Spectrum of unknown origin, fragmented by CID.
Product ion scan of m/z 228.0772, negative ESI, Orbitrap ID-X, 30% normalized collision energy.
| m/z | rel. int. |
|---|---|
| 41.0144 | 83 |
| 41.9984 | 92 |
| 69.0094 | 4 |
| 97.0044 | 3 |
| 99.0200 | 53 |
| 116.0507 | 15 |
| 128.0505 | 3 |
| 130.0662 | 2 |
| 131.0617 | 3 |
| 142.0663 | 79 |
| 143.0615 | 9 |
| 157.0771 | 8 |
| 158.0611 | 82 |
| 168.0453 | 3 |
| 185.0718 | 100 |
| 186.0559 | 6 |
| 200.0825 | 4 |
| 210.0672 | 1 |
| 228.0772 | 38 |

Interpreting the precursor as [M-H]- gives M = 228.0772 + 1.0073, i.e. 229.0845 Da.
Neutral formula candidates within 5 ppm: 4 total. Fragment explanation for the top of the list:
C9H15ClF3N -0.2 ppm, 0%
C7H12ClN7 +0.9 ppm, 30%
C12H11N3O2 -2.8 ppm, 100%
C7H11F4N3O +2.8 ppm, 32%
Alternative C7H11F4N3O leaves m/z 158.0611 unexplained; C12H11N3O2 annotates it as C10H8NO-.
Taking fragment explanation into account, C12H11N3O2 ranks highest (-2.8 ppm; RDBE 9).
Product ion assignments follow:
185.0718 C11H9N2O-, loss of isocyanic acid (CHNO)
158.0611 C10H8NO-, loss of C2H2N2O
142.0663 C10H8N-, loss of C2H2N2O2
41.9984 CNO-, loss of C11H10N2O; cyanate
41.0144 CHN2-, loss of C11H9NO2
Explained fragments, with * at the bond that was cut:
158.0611 *OC(*)Cc1c[nH]c2ccccc12
142.0663 *C(*)Cc1c[nH]c2ccccc12
Class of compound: Organoheterocyclic compounds > Indoles and derivatives > Indoles
Hit: (5R)-2-imino-5-(1H-indol-3-ylmethyl)-5H-1,3-oxazol-4-ol, C12H11N3O2, NC1=NC(=O)C(Cc2c[nH]c3ccccc23)O1
